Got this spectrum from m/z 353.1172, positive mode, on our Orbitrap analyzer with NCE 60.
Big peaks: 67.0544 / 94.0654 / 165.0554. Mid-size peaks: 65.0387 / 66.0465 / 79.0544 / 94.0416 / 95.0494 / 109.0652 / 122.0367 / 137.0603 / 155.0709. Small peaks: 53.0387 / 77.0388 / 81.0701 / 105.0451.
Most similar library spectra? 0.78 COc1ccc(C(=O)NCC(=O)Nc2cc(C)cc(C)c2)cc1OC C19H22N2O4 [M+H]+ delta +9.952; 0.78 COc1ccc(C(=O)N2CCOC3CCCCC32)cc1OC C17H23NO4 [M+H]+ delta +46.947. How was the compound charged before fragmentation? [M+H]+. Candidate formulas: C24H16O3 (-0.1 ppm), C16H26ClFOS2 (+0.5 ppm), C16H20N2O5S (+1.8 ppm); 52 CHNOPSFCl formulas within 5 ppm. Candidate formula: C16H20N2O5S. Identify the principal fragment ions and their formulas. 122.0367 C7H6O2+; 79.0544 C6H7+; 67.0544 C5H7+. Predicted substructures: sulfone; methoxy; benzene ring. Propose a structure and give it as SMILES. COc1ccc(-c2nc(C3(S(C)(=O)=O)CCCC3)no2)cc1OC.
